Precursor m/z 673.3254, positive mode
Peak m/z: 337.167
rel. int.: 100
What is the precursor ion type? [2M+H]+. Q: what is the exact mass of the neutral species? 336.1586. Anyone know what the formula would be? C19H20N4O2. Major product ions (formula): 337.167 C19H21N4O2+. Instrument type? Bruker timsTOF Pro 2. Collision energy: 20 eV. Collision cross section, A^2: 256.3.
